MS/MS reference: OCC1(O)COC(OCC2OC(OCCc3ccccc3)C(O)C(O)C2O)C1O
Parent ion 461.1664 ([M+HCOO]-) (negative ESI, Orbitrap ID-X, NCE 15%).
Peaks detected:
> {"mz": 415.1585, "i": 100}
> {"mz": 149.0448, "i": 22}
> {"mz": 89.0239, "i": 6}
> {"mz": 101.0239, "i": 5}
> {"mz": 131.0344, "i": 3}
> {"mz": 311.0965, "i": 3}
> {"mz": 191.0549, "i": 2}
> {"mz": 251.0752, "i": 2}
